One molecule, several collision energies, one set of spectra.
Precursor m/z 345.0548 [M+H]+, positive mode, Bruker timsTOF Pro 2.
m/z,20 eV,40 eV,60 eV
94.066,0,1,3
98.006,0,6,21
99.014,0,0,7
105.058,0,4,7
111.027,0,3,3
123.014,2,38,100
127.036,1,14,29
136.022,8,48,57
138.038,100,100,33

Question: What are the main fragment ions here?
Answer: 136.022 C7H6NS+
Question: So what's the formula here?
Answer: C14H14F2N2O2S2
Question: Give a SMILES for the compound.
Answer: O=S(=O)(Cc1c(F)cccc1F)NC(c1nccs1)C1CC1
